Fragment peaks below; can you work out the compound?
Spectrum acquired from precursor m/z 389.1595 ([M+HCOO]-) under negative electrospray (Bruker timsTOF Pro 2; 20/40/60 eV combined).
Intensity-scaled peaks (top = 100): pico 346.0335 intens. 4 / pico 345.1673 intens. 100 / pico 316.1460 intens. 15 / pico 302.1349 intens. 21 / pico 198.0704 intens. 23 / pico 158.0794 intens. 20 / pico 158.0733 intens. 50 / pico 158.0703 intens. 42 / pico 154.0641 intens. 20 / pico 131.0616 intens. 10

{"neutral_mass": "344.1597", "precursor_ion": "C17H21N6O5-", "formula": "C16H20N6O3", "rdbe": "10", "groups": "carboxylic acid, amide, piperidine, alkyne", "smiles": "C#CCCC1(CCC(=O)N2CCCC(n3cc(C(=O)O)nn3)C2)N=N1"}
